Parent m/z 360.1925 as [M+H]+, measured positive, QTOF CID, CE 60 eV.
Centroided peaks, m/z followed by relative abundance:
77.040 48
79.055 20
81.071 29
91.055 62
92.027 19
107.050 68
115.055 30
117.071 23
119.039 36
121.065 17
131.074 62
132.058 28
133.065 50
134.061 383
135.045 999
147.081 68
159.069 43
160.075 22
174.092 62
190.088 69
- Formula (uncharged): C19H25N3O4
- Structural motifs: alcohol; methoxy; urea; benzene ring
- What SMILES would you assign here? C1CC(O)CCC1NC(=O)NCCc1coc(-c2ccc(OC)cc2)n1
